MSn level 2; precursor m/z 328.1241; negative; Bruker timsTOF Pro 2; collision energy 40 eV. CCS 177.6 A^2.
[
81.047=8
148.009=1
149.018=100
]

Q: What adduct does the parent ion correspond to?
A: [M-H]-
Q: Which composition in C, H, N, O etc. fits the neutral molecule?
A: C16H19N5OS
Q: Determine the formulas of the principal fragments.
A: 149.018 C7H5N2S-; 81.047 C4H5N2-
Q: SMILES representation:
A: CCn1nc(C)cc1C(=O)NCCNc1nc2ccccc2s1
